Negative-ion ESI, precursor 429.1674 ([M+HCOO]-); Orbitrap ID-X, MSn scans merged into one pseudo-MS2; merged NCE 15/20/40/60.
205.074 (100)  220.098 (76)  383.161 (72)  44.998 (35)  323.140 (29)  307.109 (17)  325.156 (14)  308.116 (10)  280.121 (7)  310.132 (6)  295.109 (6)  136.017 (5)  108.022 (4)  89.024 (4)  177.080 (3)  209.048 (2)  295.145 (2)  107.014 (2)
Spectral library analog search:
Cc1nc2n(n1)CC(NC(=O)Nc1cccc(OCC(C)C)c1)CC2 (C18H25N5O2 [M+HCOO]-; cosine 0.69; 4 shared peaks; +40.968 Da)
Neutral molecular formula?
C21H24N2O5
What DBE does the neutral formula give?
11
Which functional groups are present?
amide; methoxy; benzene ring; pyrrolidine
Structure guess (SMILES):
C1CCN(C(=O)c2ccc(OCC(=O)Nc3ccc(OC)cc3)c(OC)c2)C1
